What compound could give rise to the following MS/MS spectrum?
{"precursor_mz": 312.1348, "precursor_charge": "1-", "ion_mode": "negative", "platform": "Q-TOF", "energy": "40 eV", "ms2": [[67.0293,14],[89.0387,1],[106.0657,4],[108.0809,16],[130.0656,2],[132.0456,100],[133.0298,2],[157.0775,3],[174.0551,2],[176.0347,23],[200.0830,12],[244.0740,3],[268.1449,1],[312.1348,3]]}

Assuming [M-H]-, subtracting the adduct gives 312.1348 + 1.0073 = 313.1421 Da for the neutral.
Within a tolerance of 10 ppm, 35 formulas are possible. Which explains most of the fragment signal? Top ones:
C11H20N7O2P +1.5 ppm, 99%
C17H19N3O3 -1.8 ppm, 100%
C10H16FN9O2 +3.1 ppm, 99%
Final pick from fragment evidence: C17H19N3O3, at -1.8 ppm, RDBE 10.
Explained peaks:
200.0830 C11H10N3O-, loss of C6H8O2
176.0347 C9H6NO3-, loss of C8H12N2
132.0456 C8H6NO-, loss of C9H12N2O2
108.0809 C7H10N-, loss of C10H8N2O3
106.0657 C7H8N-, loss of C10H10N2O3
67.0293 C3H3N2-, loss of C14H15NO3
Portions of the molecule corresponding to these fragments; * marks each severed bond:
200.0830 *c1ccc(NC(=O)c2ccnn2*)cc1C
176.0347 *C(=O)Nc1ccc(C(=O)O)c(C)c1
108.0809 *Nc1ccc(*)c(C)c1
106.0657 *Nc1ccc(*)c(C)c1
Verdict: Cc1cc(NC(=O)c2ccnn2C2CCCC2)ccc1C(=O)O (formula C17H19N3O3).
